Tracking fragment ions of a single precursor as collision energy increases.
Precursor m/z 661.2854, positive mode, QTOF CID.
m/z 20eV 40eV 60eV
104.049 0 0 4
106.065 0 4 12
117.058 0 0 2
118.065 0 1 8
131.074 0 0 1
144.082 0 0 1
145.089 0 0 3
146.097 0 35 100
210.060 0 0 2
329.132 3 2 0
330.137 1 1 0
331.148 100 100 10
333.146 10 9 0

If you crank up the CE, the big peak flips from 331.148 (C18H23N2O2S+) to 146.097 (C10H12N+).
adduct	[2M+H]+
formula	C18H22N2O2S
smiles	CCS(=O)(=O)c1ccc(NC2CCN(c3ccccc3)C2)cc1
